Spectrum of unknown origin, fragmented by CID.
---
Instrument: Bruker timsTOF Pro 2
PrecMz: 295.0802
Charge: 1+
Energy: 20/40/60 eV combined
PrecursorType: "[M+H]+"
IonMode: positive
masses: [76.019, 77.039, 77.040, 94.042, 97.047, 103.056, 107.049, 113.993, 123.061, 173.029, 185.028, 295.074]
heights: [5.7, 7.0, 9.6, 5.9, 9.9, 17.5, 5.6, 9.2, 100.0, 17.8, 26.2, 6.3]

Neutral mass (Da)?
294.0726
What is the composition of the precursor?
C15H16FO3S+
What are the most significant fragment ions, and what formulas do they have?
185.028 C8H9O3S+; 173.029 C7H9O3S+; 123.061 C8H8F+
What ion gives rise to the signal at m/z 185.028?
C8H9O3S+
What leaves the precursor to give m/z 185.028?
C7H7F
Characteristic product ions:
77.039 = phenyl
Give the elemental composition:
C15H15FO3S
What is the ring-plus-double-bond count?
8
Which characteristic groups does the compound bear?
benzene ring, aryl fluoride
Which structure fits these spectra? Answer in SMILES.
Cc1cc(F)ccc1COc1ccc(S(C)(=O)=O)cc1
